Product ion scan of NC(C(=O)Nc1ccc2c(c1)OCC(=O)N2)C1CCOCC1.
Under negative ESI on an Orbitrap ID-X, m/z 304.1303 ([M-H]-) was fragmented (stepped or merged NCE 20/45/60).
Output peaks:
[304.130, 100] C15H18N3O4-
[276.135, 5] C14H18N3O3-
[262.119, 11] C13H16N3O3-
[175.015, 6] C8H3N2O3-
[163.051, 11] C8H7N2O2-
[149.035, 4] C7H5N2O2-
[148.027, 24] C7H4N2O2-
[135.056, 4] C7H7N2O-
[121.040, 40] C6H5N2O-
[120.033, 12] C6H4N2O-
